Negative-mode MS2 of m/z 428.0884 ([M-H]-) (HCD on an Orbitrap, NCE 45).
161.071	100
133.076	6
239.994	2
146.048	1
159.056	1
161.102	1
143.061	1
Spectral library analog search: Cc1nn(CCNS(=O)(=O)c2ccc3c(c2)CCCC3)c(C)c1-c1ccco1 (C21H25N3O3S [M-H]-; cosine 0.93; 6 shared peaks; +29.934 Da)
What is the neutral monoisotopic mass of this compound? 429.0970
Candidate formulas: C16H12FN9O5 (+2.6 ppm), C18H18F3N3O4S (-3.1 ppm), C18H24ClF4NS2 (-4.2 ppm); 126 CHNOPSFCl formulas within 5 ppm
What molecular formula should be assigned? C18H18F3N3O4S
Compute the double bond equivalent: 10
2D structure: Cc1nn(CCNS(=O)(=O)c2ccc(OC(F)(F)F)cc2)c(C)c1-c1ccco1
